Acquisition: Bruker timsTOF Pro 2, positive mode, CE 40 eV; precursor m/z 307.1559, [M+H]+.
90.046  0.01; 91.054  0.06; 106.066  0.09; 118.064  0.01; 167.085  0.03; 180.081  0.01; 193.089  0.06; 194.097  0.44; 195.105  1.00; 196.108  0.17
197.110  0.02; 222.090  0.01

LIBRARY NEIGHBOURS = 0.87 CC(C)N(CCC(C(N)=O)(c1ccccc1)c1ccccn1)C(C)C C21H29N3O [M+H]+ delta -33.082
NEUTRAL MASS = 306.1481
CANDIDATE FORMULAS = C18H18N4O (+1.8 ppm), C10H19F5N4O (+2.4 ppm), C8H19FN10S (-4.1 ppm), C12H23ClN4O3 (+9.0 ppm), C15H28ClO2P (-9.5 ppm); 28 CHNOPSFCl formulas within 10 ppm
FORMULA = C18H18N4O
FRAGMENTS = 195.105 C14H13N+, 194.097 C14H12N+, 193.089 C14H11N+, 106.066 C7H8N+, 91.054 C7H7+
GROUPS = amide, aniline nitrogen, benzene ring, pyrazole
SMILES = NC(=O)C(Nc1cccc(Cn2cccn2)c1)c1ccccc1
